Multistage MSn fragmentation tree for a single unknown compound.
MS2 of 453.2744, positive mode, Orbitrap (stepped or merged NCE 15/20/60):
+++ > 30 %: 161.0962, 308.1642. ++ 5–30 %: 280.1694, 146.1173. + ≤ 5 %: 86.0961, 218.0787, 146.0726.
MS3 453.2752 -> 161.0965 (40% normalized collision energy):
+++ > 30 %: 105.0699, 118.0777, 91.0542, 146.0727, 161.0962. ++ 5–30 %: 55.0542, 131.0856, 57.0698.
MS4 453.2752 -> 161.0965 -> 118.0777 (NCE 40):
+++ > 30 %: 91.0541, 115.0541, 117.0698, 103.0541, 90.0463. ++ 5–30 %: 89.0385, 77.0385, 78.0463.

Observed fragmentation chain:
C27H37N2O4+ -(C16H24N2O3)-> C11H13O+ -(C2H3O)-> C9H10+
Q: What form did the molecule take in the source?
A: [M+H]+
Q: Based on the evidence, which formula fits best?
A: C27H36N2O4
Q: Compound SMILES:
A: COC(=O)C(CC(C)C)NC(=O)C(Cc1ccccc1)NC(=O)c1ccc(C(C)(C)C)cc1
